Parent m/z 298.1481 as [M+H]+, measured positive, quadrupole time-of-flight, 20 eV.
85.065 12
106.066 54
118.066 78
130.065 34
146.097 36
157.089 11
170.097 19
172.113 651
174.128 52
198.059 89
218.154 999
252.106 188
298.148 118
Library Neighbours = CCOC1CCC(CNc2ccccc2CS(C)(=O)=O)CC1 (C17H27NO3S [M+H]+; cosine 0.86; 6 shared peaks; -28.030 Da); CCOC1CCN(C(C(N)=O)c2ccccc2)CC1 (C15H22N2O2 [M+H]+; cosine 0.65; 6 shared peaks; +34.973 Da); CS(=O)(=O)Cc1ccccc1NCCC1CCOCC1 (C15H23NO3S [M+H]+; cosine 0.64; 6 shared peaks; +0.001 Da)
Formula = C15H23NO3S
Fragments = 252.106 C13H18NO2S+, 218.154 C14H20NO+, 198.059 C9H12NO2S+, 172.113 C12H14N+, 118.066 C8H8N+
Smiles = CCOC1CC(CNc2ccccc2CS(C)(=O)=O)C1
